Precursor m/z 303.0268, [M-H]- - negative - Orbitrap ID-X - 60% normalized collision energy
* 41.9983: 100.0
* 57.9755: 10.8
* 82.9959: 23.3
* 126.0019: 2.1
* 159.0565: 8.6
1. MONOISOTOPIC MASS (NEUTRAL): 304.0340
2. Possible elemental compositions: C8H11F3N2O5S (0.0 ppm), C14H12N2O2S2 (+0.2 ppm), C10H15ClF2O4S (-2.3 ppm), C8H9ClF4N4O2 (-3.1 ppm); 36 CHNOPSFCl formulas within 5 ppm
3. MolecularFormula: C14H12N2O2S2
4. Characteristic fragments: 41.9983 = cyanate
5. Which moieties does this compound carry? amide; ketone; aniline nitrogen; benzene ring; thiophene
6. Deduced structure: CC(=O)c1cccc(NC(=S)NC(=O)c2cccs2)c1
